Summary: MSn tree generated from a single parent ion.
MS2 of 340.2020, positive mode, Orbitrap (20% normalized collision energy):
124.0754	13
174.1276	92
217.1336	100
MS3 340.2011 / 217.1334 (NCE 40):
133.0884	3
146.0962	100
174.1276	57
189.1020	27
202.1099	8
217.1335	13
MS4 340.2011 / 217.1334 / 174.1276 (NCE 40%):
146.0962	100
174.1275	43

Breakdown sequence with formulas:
C20H26N3O2+, minus C7H9NO gives C13H17N2O+, minus CHNO gives C12H16N+
adduct: [M+H]+
formula: C20H25N3O2
smiles: COc1ccccc1NC(=O)NCCc1ccc2c(c1)CCCN2C
